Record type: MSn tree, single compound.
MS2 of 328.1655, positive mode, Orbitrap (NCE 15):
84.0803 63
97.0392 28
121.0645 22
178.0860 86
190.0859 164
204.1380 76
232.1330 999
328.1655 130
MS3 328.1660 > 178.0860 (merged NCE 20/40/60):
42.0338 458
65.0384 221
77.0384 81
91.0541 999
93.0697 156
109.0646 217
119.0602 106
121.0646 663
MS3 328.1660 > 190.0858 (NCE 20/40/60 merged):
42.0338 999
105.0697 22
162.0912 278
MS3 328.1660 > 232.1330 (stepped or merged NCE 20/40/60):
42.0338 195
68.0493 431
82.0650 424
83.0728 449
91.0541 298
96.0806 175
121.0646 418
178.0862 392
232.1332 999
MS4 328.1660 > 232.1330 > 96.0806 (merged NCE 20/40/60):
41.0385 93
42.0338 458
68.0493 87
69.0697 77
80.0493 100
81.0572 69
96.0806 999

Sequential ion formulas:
C18H22N3O3+ -(C8H10N2O)-> C10H12NO2+
C18H22N3O3+ -(C7H10N2O)-> C11H12NO2+
C18H22N3O3+ -(C4H4N2O)-> C14H18NO2+ -(C8H8O2)-> C6H10N+
Q: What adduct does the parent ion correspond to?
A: [M+H]+
Q: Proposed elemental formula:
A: C18H21N3O3
Q: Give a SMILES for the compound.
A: Cc1cccc(OCC(=O)N2CCC(Oc3cnccn3)CC2)c1
